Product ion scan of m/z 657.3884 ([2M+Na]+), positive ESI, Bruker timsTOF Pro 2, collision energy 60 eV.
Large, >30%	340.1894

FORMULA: C19H27NO3
FRAGMENTS: 340.1894 C19H27NNaO3+
